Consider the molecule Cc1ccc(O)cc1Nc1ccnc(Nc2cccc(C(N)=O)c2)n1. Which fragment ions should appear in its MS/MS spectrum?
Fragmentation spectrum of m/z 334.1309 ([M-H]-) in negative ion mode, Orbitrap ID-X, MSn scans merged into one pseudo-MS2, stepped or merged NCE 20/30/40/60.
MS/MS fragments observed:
{"masses": [41.9982, 65.0140, 120.0452, 122.0608, 146.0717, 160.0510, 229.0723, 334.1294], "heights": [6, 22, 45, 100, 6, 6, 4, 79], "assignment": ["CNO-", "", "C7H6NO-", "C7H8NO-", "", "", "", "C18H16N5O2-"]}
